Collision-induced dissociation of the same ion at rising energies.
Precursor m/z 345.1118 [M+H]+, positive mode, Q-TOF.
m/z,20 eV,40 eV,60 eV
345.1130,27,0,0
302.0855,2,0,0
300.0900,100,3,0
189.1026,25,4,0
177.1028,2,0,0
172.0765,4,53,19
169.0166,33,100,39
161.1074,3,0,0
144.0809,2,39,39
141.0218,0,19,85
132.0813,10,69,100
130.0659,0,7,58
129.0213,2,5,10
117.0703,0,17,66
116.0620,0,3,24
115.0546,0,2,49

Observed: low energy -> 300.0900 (C16H15ClN3O+) base peak; high energy -> 132.0813 (C9H10N+) base peak.
1. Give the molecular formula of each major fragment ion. 300.0900 C16H15ClN3O+, 189.1026 C11H13N2O+, 172.0765 C11H10NO+, 169.0166 C7H6ClN2O+, 144.0809 C10H10N+, 141.0218 C6H6ClN2+, 132.0813 C9H10N+, 130.0659 C9H8N+
2. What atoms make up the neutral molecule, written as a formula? C17H17ClN4O2
3. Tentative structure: Clc1ccc(NC(=O)CN2Cc3ccccc3CC2C(N)=O)nc1
